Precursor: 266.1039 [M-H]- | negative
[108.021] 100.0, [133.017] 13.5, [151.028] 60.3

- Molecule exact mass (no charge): 267.1107
- What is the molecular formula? C13H17NO5
- Putative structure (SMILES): COc1ccc(O)c(C(=O)NCC(C)(C)C(=O)O)c1
- What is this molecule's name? 3-[(2-hydroxy-5-methoxyphenyl)formamido]-2,2-dimethylpropanoic acid
- Which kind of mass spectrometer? Bruker timsTOF Pro 2
- Energy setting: 60 eV
- Collision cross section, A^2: 161.1
